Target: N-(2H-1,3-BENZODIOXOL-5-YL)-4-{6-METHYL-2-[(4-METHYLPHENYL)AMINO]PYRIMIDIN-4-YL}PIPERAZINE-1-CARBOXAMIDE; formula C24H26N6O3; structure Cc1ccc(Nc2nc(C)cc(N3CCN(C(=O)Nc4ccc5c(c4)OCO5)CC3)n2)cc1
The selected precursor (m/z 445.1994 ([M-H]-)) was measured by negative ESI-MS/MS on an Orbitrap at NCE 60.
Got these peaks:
{"mz": [81.0456, 131.0612, 198.1041, 213.1144, 225.1146, 227.1315, 239.1301, 282.1722], "i": [47, 548, 28, 999, 109, 28, 28, 93]}
